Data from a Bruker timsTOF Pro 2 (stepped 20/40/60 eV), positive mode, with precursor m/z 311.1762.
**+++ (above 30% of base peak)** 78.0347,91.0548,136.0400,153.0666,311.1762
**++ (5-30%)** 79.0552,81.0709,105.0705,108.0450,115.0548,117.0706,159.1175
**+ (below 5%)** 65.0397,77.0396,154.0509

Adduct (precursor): [M+H]+. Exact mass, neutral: 310.1681. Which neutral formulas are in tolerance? C19H22N2O2 (+2.6 ppm), C14H23ClN6 (+5.3 ppm), C14H22F4N2O (+6.8 ppm); 25 CHNOPSFCl formulas within 10 ppm. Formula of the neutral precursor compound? C19H22N2O2. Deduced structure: COc1cccnc1C(=O)NC(C)C1(c2ccccc2)CCC1. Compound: 3-methoxy-N-[1-(1-phenylcyclobutyl)ethyl]pyridine-2-carboxamide.
